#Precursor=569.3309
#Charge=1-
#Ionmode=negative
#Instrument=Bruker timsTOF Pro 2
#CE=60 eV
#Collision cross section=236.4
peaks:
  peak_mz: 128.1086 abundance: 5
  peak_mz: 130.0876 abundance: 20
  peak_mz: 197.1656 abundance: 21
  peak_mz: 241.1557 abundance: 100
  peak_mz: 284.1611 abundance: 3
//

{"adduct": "[2M-H]-", "formula": "C13H23N3O4", "fragments": "284.1611 C13H22N3O4-, 241.1557 C12H21N2O3-, 197.1656 C11H21N2O-, 130.0876 C6H12NO2-, 128.1086 C7H14NO-", "smiles": "CC(C)CC(NC(=O)C1CCCN(C(N)=O)C1)C(=O)O"}
